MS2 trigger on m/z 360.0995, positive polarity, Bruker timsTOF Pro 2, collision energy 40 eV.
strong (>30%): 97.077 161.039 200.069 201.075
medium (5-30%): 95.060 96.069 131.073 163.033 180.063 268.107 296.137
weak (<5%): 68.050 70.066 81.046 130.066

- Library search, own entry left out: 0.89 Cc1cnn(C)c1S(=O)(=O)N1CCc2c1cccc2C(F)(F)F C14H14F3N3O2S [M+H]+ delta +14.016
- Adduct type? [M+H]+
- Monoisotopic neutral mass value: 359.0915
- Which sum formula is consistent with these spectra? C15H16F3N3O2S
- Major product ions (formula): 200.069 C10H9F3N+, 97.077 C5H9N2+, 96.069 C5H8N2+
- Top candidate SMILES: Cc1cnn(C)c1S(=O)(=O)N1CCCc2c1cccc2C(F)(F)F
